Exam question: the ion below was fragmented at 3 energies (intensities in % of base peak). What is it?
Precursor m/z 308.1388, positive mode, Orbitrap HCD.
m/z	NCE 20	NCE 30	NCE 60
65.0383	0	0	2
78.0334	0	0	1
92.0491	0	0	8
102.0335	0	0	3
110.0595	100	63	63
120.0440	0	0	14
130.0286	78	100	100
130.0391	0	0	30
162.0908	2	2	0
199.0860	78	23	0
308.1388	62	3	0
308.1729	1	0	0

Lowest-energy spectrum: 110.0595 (C6H8NO+) on top. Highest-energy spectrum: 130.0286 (C8H4NO+) on top.
Adduct	[M+H]+
Formula	C18H17N3O2
Smiles	c1(C#N)ccc(C(=O)N2CCC(Oc3cccc(C)n3)C2)cc1
